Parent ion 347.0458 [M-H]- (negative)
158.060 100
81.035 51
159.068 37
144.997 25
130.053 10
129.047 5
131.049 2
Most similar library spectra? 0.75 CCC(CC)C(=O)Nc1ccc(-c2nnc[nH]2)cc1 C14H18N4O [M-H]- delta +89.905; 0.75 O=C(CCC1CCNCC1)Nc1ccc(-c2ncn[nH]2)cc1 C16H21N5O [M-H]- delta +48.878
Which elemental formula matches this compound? C14H12N4O5S
Detected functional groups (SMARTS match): carboxylic acid; aniline nitrogen; sulfonamide; benzene ring; furan
Structure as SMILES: Cc1oc(C(=O)O)cc1S(=O)(=O)Nc1ccc(-c2nnc[nH]2)cc1
Instrument: Bruker timsTOF Pro 2
Energy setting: 40 eV
CCS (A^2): 169.1
